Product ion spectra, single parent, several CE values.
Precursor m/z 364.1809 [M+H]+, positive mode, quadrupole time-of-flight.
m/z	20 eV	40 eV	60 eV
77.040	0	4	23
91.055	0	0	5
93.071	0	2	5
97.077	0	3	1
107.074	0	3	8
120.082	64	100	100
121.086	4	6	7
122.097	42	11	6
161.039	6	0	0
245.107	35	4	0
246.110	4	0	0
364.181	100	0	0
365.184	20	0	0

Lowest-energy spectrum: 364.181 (C17H26N5O2S+) on top. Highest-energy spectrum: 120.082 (C8H10N+) on top.
- Main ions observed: 122.097 C8H12N+, 120.082 C8H10N+, 77.040 C6H5+
- Which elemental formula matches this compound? C17H25N5O2S
- Structure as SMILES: Cc1ccc(CN2CCN(S(=O)(=O)c3cn(C)c(C)n3)CC2)c(C)n1
